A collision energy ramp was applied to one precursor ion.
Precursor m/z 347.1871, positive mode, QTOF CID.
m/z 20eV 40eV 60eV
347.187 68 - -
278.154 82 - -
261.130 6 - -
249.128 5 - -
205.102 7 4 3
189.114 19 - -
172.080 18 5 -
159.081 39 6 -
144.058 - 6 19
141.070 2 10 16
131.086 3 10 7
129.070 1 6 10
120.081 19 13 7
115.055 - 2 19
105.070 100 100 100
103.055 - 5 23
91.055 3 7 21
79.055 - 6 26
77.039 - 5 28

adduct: [M+H]+
fragments: 278.154 C19H20NO+, 189.114 C10H13N4+, 159.081 C11H11O+, 141.070 C11H9+, 120.081 C8H10N+, 115.055 C9H7+, 105.070 C8H9+, 103.055 C8H7+
formula: C21H22N4O
name: 2-(2-methylphenyl)-N-({3-[(1H-1,2,4-triazol-1-yl)methyl]phenyl}methyl)cyclopropane-1-carboxamide
smiles: Cc1ccccc1C1CC1C(=O)NCc1cccc(Cn2cncn2)c1
